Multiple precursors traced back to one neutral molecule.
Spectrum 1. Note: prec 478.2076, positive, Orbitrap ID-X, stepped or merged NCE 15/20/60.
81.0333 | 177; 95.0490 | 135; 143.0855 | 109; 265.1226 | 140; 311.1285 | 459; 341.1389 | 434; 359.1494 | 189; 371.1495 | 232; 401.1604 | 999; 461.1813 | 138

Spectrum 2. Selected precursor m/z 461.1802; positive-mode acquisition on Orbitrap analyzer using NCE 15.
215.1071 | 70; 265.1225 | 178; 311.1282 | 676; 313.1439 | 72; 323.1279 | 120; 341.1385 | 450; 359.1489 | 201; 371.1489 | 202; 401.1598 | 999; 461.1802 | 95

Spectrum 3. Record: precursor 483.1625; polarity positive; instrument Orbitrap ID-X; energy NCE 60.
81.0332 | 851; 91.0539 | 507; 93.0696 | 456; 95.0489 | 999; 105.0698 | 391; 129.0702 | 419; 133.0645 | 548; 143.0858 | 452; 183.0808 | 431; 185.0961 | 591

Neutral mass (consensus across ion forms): 460.1738 from 478.2076 as [M+NH4]+, 460.1729 from 461.1802 as [M+H]+, 460.1733 from 483.1625 as [M+Na]+
formula	C24H28O9
fragments	from the [M+Na]+ precursor, 185.0961 C13H13O+, 133.0645 C9H9O+, 95.0489 C6H7O+, 91.0539 C7H7+, 81.0332 C5H5O+
smiles	CC(=O)OCC12C(=O)CC(C)C3(CC(c4ccoc4)OC3=O)C1CCC(OC(C)=O)C21CO1
name	Teucryeminone
